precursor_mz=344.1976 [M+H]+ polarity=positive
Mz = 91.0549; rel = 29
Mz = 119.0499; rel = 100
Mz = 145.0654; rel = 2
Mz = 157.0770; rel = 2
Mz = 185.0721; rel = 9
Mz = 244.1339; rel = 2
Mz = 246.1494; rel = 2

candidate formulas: C19H25N3O3 (+2.1 ppm), C9H23F2N9O3 (+3.3 ppm), C12H30N3O6P (+9.0 ppm); 40 CHNOPSFCl formulas within 10 ppm
formula: C19H25N3O3
fragments: 185.0721 C11H9N2O+, 119.0499 C8H7O+, 91.0549 C7H7+
rdbe: 9
smiles: C(=O)(c1cccc(Cn2ccnc2)c1)N1CC(COC)OC(C)(C)C1
instrument: Bruker timsTOF Pro 2
collision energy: 40 eV
ccs: 182.6
